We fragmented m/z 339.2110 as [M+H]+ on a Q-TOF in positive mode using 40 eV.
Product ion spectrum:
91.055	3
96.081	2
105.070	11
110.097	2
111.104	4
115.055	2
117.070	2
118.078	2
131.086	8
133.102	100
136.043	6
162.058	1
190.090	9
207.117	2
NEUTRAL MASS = 338.2028
PRECURSOR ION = C18H31N2O2S+
FRAGMENTS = 190.090 C8H16NO2S+; 133.102 C10H13+; 105.070 C8H9+
DIAGNOSTIC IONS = 91.055 = benzyl/tropylium
FORMULA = C18H30N2O2S
RDBE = 5
GROUPS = secondary amine; tertiary amine; benzene ring; piperidine
SMILES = Cc1cc(C)cc(C(C)NC2CCN(CCS(C)(=O)=O)CC2)c1
